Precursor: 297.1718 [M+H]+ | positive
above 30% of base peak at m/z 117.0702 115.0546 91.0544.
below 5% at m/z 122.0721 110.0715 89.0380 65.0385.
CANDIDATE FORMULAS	C17H20N4O (+2.7 ppm), C15H25N2O2P (-2.8 ppm), C16H25ClN2O (-3.4 ppm), C17H28S2 (+4.3 ppm), C14H30ClO2P (-9.0 ppm); 20 CHNOPSFCl formulas within 10 ppm
FORMULA	C17H20N4O
FRAGMENTS	117.0702 C9H9+; 115.0546 C9H7+; 91.0544 C7H7+
GROUPS	amide, benzene ring
NAME	N-methyl-1-phenyl-N-({5H,6H,7H-pyrrolo[2,1-c][1,2,4]triazol-3-yl}methyl)cyclopropane-1-carboxamide
SMILES	CN(Cc1nnc2n1CCC2)C(=O)C1(c2ccccc2)CC1
INSTRUMENT	Bruker timsTOF Pro 2
COLLISION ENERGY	60 eV
CCS	170.4
